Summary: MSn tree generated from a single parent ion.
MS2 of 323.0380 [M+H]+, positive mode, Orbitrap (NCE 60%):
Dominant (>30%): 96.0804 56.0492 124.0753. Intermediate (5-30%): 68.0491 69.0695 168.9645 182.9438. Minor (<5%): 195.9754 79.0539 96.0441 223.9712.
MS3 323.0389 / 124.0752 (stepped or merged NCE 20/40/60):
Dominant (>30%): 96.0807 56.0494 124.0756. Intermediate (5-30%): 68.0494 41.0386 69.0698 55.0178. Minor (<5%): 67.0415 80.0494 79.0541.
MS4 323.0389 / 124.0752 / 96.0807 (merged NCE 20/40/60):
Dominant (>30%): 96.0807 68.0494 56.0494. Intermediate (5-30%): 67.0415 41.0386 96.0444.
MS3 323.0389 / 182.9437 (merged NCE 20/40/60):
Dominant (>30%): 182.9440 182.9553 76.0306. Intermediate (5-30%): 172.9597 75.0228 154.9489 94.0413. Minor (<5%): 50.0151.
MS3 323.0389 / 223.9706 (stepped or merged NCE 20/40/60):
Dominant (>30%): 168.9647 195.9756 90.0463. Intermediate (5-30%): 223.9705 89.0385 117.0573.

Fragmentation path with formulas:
C14H16BrN2O2+, minus C7H6BrNO gives C7H10NO+, minus CO gives C6H10N+
C14H16BrN2O2+, minus C7H12N2O gives C7H4BrO+
C14H16BrN2O2+, minus C5H9NO gives C9H7BrNO+
1. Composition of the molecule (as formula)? C14H15BrN2O2
2. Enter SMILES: O=C1CC(NC(=O)c2ccc(Br)cc2)CN1C1CC1
